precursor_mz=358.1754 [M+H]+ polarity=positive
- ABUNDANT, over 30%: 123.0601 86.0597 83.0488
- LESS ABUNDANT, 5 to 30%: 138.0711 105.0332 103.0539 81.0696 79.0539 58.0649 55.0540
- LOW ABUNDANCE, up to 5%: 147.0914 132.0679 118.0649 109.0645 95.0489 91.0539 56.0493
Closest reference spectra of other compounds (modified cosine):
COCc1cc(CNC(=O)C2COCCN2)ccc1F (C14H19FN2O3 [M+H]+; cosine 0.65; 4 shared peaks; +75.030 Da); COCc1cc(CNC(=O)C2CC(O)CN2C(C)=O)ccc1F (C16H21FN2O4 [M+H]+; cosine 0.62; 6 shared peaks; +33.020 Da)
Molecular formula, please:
C19H23N3O4
Fragment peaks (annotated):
132.0679 C8H8N2+; 105.0332 C7H5O+; 86.0597 C4H8NO+; 83.0488 C5H7O+; 81.0696 C6H9+; 79.0539 C6H7+; 58.0649 C3H8N+; 55.0540 C4H7+
Give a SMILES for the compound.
O=C(CCC1CCOC1)N1CCOCC1c1noc(-c2ccccc2)n1
MS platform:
Orbitrap ID-X
CE:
NCE 60%
